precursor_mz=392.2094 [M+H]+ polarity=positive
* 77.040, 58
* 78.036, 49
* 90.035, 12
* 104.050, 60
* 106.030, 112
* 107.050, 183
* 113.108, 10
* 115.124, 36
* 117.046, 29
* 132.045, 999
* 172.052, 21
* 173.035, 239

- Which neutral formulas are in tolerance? C15H31F2NO8 (+0.9 ppm), C15H30F4N3O2P (+2.4 ppm), C22H25N5O2 (+3.3 ppm), C16H33ClF3N3S (-3.7 ppm), C12H31FN5O6P (+6.5 ppm); 65 CHNOPSFCl formulas within 10 ppm
- Formula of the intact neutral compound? C22H25N5O2
- What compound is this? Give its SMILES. o1nc(C(=O)Nc2ccc(CN3CCN(CC)CC3)cc2)cc1-c1cccnc1
- Instrument: Bruker timsTOF Pro 2
- Energy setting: 60 eV
- CCS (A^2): 212.3
